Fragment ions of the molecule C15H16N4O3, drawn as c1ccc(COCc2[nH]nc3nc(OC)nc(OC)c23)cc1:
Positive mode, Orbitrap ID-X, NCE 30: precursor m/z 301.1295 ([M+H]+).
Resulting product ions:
dominant: 193.072 165.066 | intermediate: 301.130 91.054 | minor: 80.049 133.040 105.070
